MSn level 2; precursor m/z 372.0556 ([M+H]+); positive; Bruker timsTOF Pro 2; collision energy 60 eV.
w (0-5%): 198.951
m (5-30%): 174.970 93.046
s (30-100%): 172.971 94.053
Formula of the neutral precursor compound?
C14H18BrN3O4
Q: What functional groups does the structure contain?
ester; methoxy; urea; pyridine; aryl bromide
Structure, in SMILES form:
COC(=O)CC1(NC(=O)Nc2ccncc2Br)CCOCC1
